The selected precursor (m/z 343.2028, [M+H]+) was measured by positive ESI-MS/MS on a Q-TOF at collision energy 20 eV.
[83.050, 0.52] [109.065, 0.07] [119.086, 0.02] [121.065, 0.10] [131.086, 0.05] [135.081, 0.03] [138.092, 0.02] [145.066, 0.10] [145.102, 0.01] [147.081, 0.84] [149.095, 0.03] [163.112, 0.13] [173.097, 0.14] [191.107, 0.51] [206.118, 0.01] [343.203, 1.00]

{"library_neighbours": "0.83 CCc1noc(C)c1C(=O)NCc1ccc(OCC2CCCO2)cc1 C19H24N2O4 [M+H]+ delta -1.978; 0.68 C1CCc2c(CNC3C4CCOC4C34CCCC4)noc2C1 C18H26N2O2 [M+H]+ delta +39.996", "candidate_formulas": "C12H28ClFN6O2 (+2.6 ppm), C20H26N2O3 (+3.5 ppm), C17H30ClF3O (+5.2 ppm), C14H27N6O2P (+6.5 ppm), C14H31FN2O4S (-9.7 ppm); 39 CHNOPSFCl formulas within 10 ppm", "formula": "C20H26N2O3", "rdbe": "9", "groups": "secondary amine, benzene ring", "smiles": "c1ccc(OCC2CCCO2)c(CNCc2noc3c2CCCC3)c1"}
